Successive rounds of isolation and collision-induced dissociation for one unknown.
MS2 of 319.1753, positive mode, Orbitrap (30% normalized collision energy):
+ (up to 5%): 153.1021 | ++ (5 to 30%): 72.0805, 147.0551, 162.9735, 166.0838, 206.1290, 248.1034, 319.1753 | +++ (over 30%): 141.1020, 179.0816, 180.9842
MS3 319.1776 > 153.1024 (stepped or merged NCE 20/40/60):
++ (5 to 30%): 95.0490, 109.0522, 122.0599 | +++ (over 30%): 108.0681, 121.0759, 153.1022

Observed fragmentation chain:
C16H23N4O3+ -(C8H10N2O2)-> C8H13N2O+
Q: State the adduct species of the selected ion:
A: [M+H]+
Q: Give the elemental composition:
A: C16H22N4O3
Q: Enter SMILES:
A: COCCc1ccnc(NC(=O)N2CC(NC(=O)C3CC3)C2)c1
